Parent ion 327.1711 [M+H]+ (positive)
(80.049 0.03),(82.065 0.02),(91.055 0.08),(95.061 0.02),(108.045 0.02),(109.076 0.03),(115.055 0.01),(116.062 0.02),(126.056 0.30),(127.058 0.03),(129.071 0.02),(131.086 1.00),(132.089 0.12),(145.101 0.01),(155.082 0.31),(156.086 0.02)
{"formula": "C19H22N2O3", "diagnostic_ions": "91.055 = benzyl/tropylium", "smiles": "O=C(CC1CCCc2ccccc21)N1CC(c2cc(CO)on2)C1", "name": "1-{3-[5-(hydroxymethyl)-1,2-oxazol-3-yl]azetidin-1-yl}-2-(1,2,3,4-tetrahydronaphthalen-1-yl)ethan-1-one", "instrument": "Bruker timsTOF Pro 2", "collision_energy": "40 eV", "ccs": "179.0"}
